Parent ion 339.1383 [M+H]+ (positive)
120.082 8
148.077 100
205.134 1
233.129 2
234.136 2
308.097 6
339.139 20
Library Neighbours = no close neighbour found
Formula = C16H22N2O4S
Precursor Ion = C16H23N2O4S+
Fragments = 308.097 C15H18NO4S+; 148.077 C9H10NO+; 120.082 C8H10N+
Rdbe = 7
Smiles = CNC(=O)c1ccc(CNC(=O)C(C)(C)S(=O)(=O)C2CC2)cc1
Instrument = Bruker timsTOF Pro 2
Collision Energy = 20 eV
Ccs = 176.5
